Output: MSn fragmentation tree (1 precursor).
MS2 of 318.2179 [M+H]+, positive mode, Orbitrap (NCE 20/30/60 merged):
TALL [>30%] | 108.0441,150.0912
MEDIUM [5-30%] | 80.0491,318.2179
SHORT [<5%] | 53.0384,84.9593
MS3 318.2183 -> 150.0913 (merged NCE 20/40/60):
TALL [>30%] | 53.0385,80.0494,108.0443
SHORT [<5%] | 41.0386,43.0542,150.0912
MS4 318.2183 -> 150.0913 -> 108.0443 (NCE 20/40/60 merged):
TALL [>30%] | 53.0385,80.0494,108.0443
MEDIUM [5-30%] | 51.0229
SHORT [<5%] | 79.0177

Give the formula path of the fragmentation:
C18H28N3O2+ -(C9H16N2O)-> C9H12NO+ -(C3H6)-> C6H6NO+
Best-fit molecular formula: C18H27N3O2. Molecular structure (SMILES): c1(CN2CCC(NC(=O)C3CCC3)C2)ccc(OCCC)nc1. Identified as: N-{1-[(6-PROPOXYPYRIDIN-3-YL)METHYL]PYRROLIDIN-3-YL}CYCLOBUTANECARBOXAMIDE.
